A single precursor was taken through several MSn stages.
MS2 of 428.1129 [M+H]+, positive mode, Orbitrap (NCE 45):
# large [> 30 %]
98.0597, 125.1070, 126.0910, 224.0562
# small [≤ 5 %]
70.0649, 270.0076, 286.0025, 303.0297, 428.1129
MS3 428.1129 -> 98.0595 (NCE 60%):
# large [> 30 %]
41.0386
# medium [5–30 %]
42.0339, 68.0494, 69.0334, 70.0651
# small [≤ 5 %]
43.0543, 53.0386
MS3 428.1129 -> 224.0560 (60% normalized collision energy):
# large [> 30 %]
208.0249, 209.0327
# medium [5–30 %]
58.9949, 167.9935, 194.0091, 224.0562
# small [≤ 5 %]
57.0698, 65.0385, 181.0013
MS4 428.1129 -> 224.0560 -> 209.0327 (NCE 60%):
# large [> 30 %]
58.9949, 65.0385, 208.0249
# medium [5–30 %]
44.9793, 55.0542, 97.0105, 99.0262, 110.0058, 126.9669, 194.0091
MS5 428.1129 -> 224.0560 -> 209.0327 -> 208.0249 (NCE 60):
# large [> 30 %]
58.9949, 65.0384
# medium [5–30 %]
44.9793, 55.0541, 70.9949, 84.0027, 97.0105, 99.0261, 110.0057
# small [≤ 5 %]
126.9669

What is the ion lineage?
C18H26N3O3S3+ -(C13H18N2O2S3)-> C5H8NO+
C18H26N3O3S3+ -(C7H12N2O3S)-> C11H14NS2+ -(CH3)-> C10H11NS2+ -(H)-> C10H10NS2+
formula	C18H25N3O3S3
smiles	CC(C)(C)c1csc(-c2csc(S(=O)(=O)NCCCN3CCCC3=O)c2)n1
